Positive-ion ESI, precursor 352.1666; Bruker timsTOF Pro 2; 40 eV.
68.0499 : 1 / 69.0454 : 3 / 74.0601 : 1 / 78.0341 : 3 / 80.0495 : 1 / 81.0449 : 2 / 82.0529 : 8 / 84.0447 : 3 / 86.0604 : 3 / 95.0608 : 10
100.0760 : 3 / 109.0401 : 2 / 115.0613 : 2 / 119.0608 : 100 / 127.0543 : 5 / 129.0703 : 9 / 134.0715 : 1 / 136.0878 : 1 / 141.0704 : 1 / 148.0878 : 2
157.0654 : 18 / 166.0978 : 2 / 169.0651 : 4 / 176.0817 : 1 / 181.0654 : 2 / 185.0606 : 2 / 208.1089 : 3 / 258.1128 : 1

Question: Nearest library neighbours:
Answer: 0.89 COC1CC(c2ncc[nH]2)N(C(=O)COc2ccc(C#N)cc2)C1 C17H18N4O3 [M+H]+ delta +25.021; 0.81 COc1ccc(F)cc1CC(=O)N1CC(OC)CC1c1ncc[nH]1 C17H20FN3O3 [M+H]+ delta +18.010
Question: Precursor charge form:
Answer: [M+H]+
Question: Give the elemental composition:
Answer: C20H21N3O3
Question: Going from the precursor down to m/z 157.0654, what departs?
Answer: C9H13N3O2
Question: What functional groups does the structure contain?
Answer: amide, methoxy, benzene ring, pyrrolidine, imidazole
Question: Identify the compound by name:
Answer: 1-[(4R)-2-(1H-imidazol-2-yl)-4-methoxypyrrolidin-1-yl]-2-(naphthalen-2-yloxy)ethan-1-one
Question: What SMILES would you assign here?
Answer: c1cc(OCC(=O)N2CC(OC)CC2c2ncc[nH]2)cc2ccccc12
